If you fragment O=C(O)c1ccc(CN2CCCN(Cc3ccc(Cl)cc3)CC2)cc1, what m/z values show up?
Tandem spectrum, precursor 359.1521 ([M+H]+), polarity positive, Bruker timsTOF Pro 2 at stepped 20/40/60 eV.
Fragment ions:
Product m/z	I(rel)
89.039	5
107.049	8
125.016	100
135.044	19
164.071	5
192.102	5
233.129	6
359.152	84
Collision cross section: 183.3
